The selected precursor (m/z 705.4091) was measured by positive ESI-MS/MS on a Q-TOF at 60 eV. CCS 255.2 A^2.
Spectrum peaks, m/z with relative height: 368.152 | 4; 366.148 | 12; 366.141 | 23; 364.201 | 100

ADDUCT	[2M+Na]+
FORMULA	C20H27N3O2
PRECURSOR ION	C40H54N6NaO4+
GROUPS	amide; urea; benzene ring; piperidine
NAME	1-{1-[2-(5,6,7,8-tetrahydronaphthalen-2-yl)acetyl]piperidin-4-yl}imidazolidin-2-one
SMILES	O=C(Cc1ccc2c(c1)CCCC2)N1CCC(N2CCNC2=O)CC1
